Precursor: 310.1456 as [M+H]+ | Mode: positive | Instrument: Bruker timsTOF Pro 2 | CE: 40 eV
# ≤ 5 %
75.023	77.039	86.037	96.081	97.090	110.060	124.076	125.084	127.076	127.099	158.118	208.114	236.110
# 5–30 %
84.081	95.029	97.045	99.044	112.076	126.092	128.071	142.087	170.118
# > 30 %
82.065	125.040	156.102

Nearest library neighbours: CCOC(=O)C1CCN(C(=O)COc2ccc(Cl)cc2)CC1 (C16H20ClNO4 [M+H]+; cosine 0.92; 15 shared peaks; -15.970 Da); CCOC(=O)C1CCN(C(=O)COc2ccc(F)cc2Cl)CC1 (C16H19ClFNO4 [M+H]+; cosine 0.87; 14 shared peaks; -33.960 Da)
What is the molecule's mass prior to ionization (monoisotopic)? 309.1376
What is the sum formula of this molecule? C16H20FNO4
Which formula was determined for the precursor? C16H21FNO4+
Q: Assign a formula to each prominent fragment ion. 156.102 C8H14NO2+; 125.040 C7H6FO+; 82.065 C5H8N+
Diagnostic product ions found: 84.081 = tetrahydropyridinium (piperidine type)
Which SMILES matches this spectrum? CCOC(=O)C1CCN(C(=O)COc2ccc(F)cc2)CC1
Best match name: ethyl 1-[2-(4-fluorophenoxy)acetyl]piperidine-4-carboxylate
